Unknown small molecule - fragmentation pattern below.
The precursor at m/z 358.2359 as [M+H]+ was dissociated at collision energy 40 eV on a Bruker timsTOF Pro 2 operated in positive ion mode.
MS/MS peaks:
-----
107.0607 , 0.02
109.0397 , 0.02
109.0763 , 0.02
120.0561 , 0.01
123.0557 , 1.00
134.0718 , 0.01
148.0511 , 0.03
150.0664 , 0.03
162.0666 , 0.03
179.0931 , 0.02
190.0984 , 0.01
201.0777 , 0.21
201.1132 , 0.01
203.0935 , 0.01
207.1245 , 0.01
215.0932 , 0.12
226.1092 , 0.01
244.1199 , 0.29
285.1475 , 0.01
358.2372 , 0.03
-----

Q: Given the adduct [M+H]+, what is the neutral mass? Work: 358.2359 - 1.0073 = 357.2286 Da.
24 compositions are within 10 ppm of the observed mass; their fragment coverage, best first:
C18H27N7O +2.6 ppm, 100%
C17H31N3O5 +6.3 ppm, 94%
C15H28FN7O2 -0.6 ppm, 61%
Most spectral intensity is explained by C18H27N7O; it sits at +2.6 ppm with RDBE 9.
Fragment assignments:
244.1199 C12H14N5O+, loss of C6H14N2
215.0932 C11H11N4O+, loss of C7H17N3
201.0777 C10H9N4O+, loss of C8H19N3
162.0666 C8H8N3O+, loss of C10H20N4
123.0557 C6H7N2O+, loss of C12H21N5
Bond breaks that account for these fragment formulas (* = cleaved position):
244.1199 *Cc1cn(C)nc1C(=O)N1CCc2[nH]ncc2C1
123.0557 *Cc1cn(C)nc1C(*)=O
ID: CN(C)C1CCN(Cc2cn(C)nc2C(=O)N2CCc3[nH]ncc3C2)C1  FORMULA: C18H27N7O
